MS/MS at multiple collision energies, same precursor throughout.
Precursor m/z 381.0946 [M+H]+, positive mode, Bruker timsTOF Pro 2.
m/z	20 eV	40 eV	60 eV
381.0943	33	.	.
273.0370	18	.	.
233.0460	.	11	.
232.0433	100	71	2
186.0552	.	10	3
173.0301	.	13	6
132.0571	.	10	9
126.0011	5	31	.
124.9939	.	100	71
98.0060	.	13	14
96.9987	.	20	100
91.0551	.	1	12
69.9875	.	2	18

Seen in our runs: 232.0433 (C12H10NO2S+) tops the low-energy scan, 96.9987 (C4H3NS+) tops the high-energy scan.
fragments: 273.0370 C10H13N2O3S2+; 232.0433 C12H10NO2S+; 124.9939 C5H3NOS+; 98.0060 C4H4NS+; 96.9987 C4H3NS+; 91.0551 C7H7+
formula: C17H20N2O4S2
smiles: Cc1ccc(OCc2nc(C(=O)N(C)C3CCS(=O)(=O)C3)cs2)cc1
